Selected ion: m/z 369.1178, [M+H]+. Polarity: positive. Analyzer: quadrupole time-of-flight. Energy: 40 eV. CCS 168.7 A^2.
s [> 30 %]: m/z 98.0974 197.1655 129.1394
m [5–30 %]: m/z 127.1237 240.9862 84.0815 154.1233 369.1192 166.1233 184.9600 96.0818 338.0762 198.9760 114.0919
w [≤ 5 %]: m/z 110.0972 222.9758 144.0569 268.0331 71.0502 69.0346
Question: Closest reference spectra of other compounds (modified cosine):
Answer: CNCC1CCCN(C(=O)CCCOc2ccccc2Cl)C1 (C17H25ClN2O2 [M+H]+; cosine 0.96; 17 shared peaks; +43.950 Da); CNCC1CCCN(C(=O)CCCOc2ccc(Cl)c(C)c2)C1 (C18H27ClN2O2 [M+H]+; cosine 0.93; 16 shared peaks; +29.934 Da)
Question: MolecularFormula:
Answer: C17H25BrN2O2
Question: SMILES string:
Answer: CNCC1CCCN(C(=O)CCCOc2ccccc2Br)C1
